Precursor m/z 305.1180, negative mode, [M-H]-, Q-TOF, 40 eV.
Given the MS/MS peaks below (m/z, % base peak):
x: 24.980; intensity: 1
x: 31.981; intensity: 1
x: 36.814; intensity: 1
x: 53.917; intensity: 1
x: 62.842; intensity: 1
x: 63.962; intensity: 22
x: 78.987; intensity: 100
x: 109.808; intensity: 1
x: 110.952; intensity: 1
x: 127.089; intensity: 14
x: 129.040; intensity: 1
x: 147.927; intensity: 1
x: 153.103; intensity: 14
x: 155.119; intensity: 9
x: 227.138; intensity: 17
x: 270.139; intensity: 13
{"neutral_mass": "306.1249", "precursor_ion": "C12H21N2O5S-", "fragments": "155.119 C8H15N2O-; 153.103 C8H13N2O-; 127.089 C6H11N2O-; 78.987 CH3O2S-; 63.962 O2S-", "formula": "C12H22N2O5S", "rdbe": "3", "groups": "carboxylic acid, amide, sulfonamide, piperidine", "smiles": "CCN(CCC(=O)O)C(=O)C1CCCCN1S(C)(=O)=O"}
